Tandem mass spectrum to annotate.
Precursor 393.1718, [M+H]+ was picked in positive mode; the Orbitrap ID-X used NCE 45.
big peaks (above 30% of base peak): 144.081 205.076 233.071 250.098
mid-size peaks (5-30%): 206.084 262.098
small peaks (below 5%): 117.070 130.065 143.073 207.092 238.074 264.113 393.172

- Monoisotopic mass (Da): 392.1637
- What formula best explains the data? C25H20N4O
- Functional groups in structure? amide, benzene ring, pyridine, indole
- Enter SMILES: O=C(NCCc1c[nH]c2ccccc12)c1cc(-c2ccccn2)nc2ccccc12
